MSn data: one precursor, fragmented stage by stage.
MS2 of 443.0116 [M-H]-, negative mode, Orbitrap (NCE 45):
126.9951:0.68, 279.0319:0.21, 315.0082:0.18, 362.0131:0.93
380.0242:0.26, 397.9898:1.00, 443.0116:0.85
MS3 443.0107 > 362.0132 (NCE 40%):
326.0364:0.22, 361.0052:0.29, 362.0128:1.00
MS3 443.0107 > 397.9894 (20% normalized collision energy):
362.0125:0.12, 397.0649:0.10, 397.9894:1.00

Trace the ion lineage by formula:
C22H14Cl3N2O2- -(CH4ClNO)-> C21H10Cl2NO-
C22H14Cl3N2O2- -(CH3NO)-> C21H11Cl3NO-
formula: C22H15Cl3N2O2
smiles: Cc1cc(C(C#N)c2ccc(Cl)cc2)c(Cl)cc1NC(=O)c1cc(Cl)ccc1O
name: ZT-1a
